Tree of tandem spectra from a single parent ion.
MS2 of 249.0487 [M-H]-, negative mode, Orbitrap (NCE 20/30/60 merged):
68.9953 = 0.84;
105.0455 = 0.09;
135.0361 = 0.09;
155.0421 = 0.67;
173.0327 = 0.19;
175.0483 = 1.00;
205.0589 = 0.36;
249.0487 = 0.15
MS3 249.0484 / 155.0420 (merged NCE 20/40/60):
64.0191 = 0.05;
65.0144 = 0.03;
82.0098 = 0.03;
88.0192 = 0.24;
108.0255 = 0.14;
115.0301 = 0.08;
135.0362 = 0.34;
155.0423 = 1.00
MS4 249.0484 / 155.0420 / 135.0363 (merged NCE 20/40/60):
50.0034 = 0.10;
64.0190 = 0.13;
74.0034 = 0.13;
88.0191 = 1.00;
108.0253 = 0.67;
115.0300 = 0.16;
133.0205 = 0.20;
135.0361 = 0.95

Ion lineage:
C9H8F3N2O3-, minus C2H3FO3 gives C7H5F2N2-, minus FH gives C7H4FN2-
Assigned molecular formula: C9H9F3N2O3. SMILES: O=C(O)Cn1nc(C(F)(F)F)c2c1CCOC2.
